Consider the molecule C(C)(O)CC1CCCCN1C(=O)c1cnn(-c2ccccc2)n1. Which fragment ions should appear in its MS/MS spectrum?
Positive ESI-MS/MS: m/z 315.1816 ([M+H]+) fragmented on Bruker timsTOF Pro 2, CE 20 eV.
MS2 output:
109.102[6] = C8H13+; 126.129[2] = C8H16N+; 172.051[33] = C9H6N3O+; 189.078[11] = C9H9N4O+;
201.078[11] = C10H9N4O+; 241.109[3] = C13H13N4O+; 255.125[100] = C14H15N4O+; 297.172[92] = C17H21N4O+;
315.182[44] = C17H23N4O2+
